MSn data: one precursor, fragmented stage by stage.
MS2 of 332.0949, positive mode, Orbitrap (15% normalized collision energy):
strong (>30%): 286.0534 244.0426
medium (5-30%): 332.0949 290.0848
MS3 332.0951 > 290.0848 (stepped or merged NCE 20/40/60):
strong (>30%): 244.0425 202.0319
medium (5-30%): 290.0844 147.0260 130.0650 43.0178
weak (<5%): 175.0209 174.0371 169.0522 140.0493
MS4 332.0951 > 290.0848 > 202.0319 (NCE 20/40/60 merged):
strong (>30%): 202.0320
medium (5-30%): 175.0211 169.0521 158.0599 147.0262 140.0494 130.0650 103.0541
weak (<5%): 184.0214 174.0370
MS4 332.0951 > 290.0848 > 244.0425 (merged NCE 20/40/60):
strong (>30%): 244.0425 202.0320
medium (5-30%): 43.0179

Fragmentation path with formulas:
C17H18NO4S+ -(C2H2O)-> C15H16NO3S+ -(C2H6O)-> C13H10NO2S+
Adduct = [M+H]+
Formula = C17H17NO4S
Smiles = CCOC(=O)c1c(NC(C)=O)sc(C(C)=O)c1-c1ccccc1
